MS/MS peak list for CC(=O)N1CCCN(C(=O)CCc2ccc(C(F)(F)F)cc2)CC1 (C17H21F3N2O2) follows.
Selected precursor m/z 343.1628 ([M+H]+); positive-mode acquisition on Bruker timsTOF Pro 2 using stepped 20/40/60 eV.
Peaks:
100.0760 (387), 101.1076 (326), 133.0454 (230), 143.1186 (566), 153.0516 (417), 173.0582 (177), 323.1572 (999), 343.1631 (140)
Ion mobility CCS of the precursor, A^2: 164.7
